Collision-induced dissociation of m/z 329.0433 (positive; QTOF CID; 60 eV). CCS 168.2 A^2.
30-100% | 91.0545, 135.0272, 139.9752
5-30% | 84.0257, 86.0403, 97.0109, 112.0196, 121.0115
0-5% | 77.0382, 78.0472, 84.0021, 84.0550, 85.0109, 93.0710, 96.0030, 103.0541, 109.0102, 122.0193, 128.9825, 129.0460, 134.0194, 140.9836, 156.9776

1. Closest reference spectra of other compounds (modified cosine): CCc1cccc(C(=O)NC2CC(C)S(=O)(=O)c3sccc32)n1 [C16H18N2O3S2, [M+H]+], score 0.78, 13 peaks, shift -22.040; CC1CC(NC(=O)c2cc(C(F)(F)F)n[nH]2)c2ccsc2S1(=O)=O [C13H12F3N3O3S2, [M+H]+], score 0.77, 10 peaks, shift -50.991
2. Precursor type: [M+H]+
3. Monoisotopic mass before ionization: 328.0352
4. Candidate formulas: C13H13FN2O3S2 (+2.6 ppm), C20H8O5 (-3.5 ppm), C12H16Cl2F2N2S (-5.8 ppm), C15H11F3O3S (-6.3 ppm); 113 CHNOPSFCl formulas within 10 ppm
5. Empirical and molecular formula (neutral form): C13H13FN2O3S2
6. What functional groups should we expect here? amide, sulfone, thiophene, aryl fluoride
7. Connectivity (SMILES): CC1CC(NC(=O)c2cc(F)c[nH]2)c2ccsc2S1(=O)=O
